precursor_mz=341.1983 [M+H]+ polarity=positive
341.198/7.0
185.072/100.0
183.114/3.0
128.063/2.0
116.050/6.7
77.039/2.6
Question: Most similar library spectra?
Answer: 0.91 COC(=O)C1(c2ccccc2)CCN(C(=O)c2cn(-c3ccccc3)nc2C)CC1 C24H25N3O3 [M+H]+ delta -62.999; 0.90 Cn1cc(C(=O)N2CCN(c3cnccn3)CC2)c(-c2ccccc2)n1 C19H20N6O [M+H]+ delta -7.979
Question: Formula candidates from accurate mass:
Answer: C16H25FN4O3 (-0.1 ppm), C10H26FN8O2P (+2.9 ppm), C19H24N4O2 (+3.2 ppm), C15H30ClFN2O3 (-5.5 ppm), C12H29FN6S2 (+9.1 ppm); 35 CHNOPSFCl formulas within 10 ppm
Question: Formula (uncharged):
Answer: C19H24N4O2
Question: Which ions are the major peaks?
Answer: 185.072 C11H9N2O+, 183.114 C9H15N2O2+
Question: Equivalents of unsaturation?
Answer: 10
Question: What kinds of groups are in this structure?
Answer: amide, benzene ring, piperidine, pyrazole
Question: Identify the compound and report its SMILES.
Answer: C1CN(C(=O)c2cn(-c3ccccc3)nc2C)CCC1CNC(C)=O
Question: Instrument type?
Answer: Bruker timsTOF Pro 2
Question: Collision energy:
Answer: stepped 20/40/60 eV
Question: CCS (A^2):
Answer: 185.9
